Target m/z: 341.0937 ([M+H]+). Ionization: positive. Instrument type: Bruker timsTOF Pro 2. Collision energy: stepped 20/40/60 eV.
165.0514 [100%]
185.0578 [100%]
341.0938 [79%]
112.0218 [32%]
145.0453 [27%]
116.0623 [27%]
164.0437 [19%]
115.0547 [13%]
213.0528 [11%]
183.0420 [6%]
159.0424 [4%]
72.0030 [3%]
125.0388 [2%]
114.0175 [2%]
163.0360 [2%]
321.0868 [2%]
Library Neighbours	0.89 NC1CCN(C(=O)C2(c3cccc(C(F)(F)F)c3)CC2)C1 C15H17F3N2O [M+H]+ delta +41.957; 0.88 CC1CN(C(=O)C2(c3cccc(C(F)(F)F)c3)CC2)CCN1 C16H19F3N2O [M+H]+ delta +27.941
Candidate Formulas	C18H19ClF2S (+0.1 ppm), C15H14F2N2O5 (-1.9 ppm), C16H15F3N2OS (+2.1 ppm), C7H16ClF3N6O4 (-2.8 ppm), C16H10F2N6O (-5.9 ppm); 101 CHNOPSFCl formulas within 10 ppm
Formula	C16H15F3N2OS
Rdbe	9
Smiles	Cc1csc(CNC(=O)C2(c3cccc(C(F)(F)F)c3)CC2)n1
